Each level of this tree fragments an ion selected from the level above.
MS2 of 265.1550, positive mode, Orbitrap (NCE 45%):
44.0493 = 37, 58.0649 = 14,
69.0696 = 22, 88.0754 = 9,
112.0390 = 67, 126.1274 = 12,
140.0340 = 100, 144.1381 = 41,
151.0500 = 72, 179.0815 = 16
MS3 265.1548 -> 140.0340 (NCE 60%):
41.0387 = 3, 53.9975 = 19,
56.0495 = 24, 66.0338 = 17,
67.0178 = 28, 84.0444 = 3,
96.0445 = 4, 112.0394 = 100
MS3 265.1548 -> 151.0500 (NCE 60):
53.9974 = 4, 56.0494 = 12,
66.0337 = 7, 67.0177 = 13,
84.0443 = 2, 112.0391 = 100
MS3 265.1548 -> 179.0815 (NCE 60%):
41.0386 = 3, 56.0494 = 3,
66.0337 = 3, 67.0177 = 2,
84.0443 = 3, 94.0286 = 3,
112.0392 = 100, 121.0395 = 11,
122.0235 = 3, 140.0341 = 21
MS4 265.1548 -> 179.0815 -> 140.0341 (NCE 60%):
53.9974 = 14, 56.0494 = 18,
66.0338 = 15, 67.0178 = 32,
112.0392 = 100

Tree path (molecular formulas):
C14H21N2O3+ -(C7H14O)-> C7H7N2O2+
C14H21N2O3+ -(C5H10O)-> C9H11N2O2+
{"adduct": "[M+H]+", "formula": "C14H20N2O3", "smiles": "C1CCN(C(=O)c2ncccc2O)CC(C(C)C)O1"}
